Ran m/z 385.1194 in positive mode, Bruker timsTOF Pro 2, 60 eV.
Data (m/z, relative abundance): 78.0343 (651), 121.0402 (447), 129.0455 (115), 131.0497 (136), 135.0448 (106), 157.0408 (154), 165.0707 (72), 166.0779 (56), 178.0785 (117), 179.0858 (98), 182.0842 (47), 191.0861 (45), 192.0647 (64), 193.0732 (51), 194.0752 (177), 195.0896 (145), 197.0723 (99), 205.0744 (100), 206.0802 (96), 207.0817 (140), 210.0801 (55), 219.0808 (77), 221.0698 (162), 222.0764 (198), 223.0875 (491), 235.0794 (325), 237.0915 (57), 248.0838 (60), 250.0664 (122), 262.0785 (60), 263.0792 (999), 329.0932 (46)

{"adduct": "[M+H]+", "formula": "C23H16N2O4", "smiles": "c1ccc(N2C(=O)c3oc4ccc(C)cc4c(=O)c3C2c2cccc(O)c2)nc1"}
